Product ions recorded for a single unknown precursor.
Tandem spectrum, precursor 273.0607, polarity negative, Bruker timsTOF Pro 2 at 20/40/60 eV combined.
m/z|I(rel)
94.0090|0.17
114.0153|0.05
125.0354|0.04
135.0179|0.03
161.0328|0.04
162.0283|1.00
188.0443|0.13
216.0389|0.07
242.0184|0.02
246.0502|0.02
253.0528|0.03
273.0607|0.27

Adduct [M-H]- -> M = 273.0607 + 1.0073 = 274.0680 Da
Elemental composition C10H9F3N4O2 (+0.8 ppm, RDBE 7), picked from 39 formulas within 10 ppm.
Assigned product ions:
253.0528 C10H7F2N4O2-, loss of hydrogen fluoride (FH)
216.0389 C8H5F3N3O-, loss of C2H3NO
188.0443 C7H5F3N3-, loss of C3H3NO2
162.0283 C5H3F3N3-, loss of C5H5NO2
161.0328 C6H4F3N2-, loss of C4H4N2O2
125.0354 C5H5N2O2-, loss of C5H3F3N2
114.0153 C5H2F2N-, loss of C5H6FN3O2
These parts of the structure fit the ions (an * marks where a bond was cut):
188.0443 *CC(*)Nc1ccc(C(F)(F)F)nn1
162.0283 *Nc1ccc(C(F)(F)F)nn1
125.0354 *NC1CC(=O)N(C)C1=O
Hence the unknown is O=C1C(Nc2ccc(C(F)(F)F)nn2)CC(=O)N1C, corresponding to C10H9F3N4O2.
